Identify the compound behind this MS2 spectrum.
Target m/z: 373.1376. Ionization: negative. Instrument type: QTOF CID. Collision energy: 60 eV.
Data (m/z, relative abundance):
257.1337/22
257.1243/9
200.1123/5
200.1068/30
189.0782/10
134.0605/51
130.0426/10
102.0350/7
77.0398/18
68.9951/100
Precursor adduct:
[M+HCOO]-
Predicted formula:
C16H19F3N2O2
What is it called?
N1-methyl-N3-[1-(trifluoromethyl)cyclohexyl]benzene-1,3-dicarboxamide
Annotation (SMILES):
CNC(=O)c1cccc(C(=O)NC2(C(F)(F)F)CCCCC2)c1
